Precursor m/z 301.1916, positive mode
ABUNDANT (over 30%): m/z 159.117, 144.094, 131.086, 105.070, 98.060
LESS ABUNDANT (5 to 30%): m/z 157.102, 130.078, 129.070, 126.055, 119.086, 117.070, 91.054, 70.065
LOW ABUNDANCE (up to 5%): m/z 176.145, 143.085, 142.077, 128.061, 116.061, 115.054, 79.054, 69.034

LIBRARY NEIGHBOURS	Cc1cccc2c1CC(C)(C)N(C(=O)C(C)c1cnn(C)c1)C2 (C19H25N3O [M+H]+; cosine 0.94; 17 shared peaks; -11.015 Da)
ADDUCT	[M+H]+
FORMULA	C18H24N2O2
DIAGNOSTIC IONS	70.065 = pyrrolinium (proline/pyrrolidine immonium)
SMILES	Cc1ccc2c(c1)CN(C(=O)CN1CCCC1=O)C(C)(C)C2
INSTRUMENT	Bruker timsTOF Pro 2
COLLISION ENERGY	40 eV
CCS	173.0
